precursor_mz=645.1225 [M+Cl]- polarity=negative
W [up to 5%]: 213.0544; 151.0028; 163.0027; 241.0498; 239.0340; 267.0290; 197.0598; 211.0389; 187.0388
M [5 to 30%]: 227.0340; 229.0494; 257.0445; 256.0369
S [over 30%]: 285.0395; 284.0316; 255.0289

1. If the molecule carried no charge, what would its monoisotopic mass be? 610.1534
2. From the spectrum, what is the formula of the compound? C27H30O16
3. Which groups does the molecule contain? phenol, alcohol, glycoside, benzene ring
4. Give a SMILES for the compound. O=c1c(OC2OC(COC3OC(CO)C(O)C(O)C3O)C(O)C(O)C2O)c(-c2ccc(O)cc2)oc2cc(O)cc(O)c12
5. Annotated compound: Kaempferol 3-O-gentiobioside
6. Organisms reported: Senna alata, Tribulus terrestris, among others
7. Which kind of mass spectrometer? Orbitrap ID-X
8. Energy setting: NCE 60
